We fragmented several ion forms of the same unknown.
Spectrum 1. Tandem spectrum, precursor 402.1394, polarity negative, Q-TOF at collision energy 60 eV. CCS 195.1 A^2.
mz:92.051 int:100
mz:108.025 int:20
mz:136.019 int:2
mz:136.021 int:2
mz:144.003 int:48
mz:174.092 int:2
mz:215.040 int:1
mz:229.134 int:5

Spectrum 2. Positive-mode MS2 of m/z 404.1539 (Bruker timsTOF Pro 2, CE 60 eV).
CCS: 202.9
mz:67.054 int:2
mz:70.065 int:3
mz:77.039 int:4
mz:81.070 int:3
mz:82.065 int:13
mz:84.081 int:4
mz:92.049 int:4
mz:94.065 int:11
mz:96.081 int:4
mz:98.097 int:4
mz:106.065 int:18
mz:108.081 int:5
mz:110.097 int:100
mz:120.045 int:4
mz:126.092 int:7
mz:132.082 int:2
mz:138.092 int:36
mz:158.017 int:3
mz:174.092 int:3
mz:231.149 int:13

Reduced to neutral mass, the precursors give 403.1467 from 402.1394 as [M-H]-, 403.1466 from 404.1539 as [M+H]+.
formula	C21H23ClFN3O2
fragments	from the [M+H]+ precursor, 231.149 C14H19N2O+; 138.092 C8H12NO+; 110.097 C7H12N+; 106.065 C7H8N+; 82.065 C5H8N+
smiles	CC(C(=O)Nc1ccc(F)cc1Cl)N1CCC(C(=O)Nc2ccccc2)CC1
